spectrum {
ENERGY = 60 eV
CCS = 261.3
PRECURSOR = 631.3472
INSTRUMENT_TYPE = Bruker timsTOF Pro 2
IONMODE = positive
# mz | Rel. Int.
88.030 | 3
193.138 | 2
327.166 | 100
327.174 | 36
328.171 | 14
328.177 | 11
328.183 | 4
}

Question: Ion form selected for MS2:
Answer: [2M+Na]+
Question: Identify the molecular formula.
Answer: C17H24N2O3
Question: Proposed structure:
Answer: CC(C)COc1ccc(C(=O)N2CCC(C(N)=O)CC2)cc1
Question: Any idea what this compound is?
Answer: 1-[4-(2-methylpropoxy)benzoyl]piperidine-4-carboxamide
